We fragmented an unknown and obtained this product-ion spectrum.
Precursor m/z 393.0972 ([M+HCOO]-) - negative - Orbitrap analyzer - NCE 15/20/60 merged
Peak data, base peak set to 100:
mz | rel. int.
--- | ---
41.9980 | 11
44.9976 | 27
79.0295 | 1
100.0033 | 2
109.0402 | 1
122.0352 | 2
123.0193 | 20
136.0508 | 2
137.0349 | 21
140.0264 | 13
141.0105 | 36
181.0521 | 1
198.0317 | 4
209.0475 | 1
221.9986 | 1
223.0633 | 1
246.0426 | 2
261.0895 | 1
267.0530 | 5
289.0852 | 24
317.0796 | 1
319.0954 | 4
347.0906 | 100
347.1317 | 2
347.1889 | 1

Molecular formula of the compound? C16H17ClN4O3
Structural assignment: Cc1cc(OCC(=O)NCCNC(=O)c2cnccn2)ccc1Cl
